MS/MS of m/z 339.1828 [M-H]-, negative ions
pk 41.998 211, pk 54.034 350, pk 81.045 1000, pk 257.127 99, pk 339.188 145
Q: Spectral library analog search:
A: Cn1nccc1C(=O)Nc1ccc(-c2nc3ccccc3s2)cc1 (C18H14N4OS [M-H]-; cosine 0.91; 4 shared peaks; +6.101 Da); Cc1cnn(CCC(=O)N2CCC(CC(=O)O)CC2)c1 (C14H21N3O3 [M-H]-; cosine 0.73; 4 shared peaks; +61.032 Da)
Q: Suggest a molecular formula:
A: C19H24N4O2
Q: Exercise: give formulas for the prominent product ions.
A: 41.998 CNO-
Q: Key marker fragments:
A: 41.998 = cyanate
Q: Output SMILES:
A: CC(C)CC(=O)N1CCc2cc(CNC(=O)c3ccnn3C)ccc21
Q: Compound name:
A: 1-METHYL-N-{[1-(3-METHYLBUTANOYL)-2,3-DIHYDRO-1H-INDOL-5-YL]METHYL}-1H-PYRAZOLE-5-CARBOXAMIDE
Q: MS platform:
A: Orbitrap ID-X
Q: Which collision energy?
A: 30% (normalized)
